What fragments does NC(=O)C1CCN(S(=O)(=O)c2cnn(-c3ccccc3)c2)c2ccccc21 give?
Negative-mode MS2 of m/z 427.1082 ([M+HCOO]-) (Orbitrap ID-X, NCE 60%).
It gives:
41.998 71 CNO-
44.998 999
92.050 23 C6H6N-
116.050 99 C8H6N-
141.045 482
143.061 306
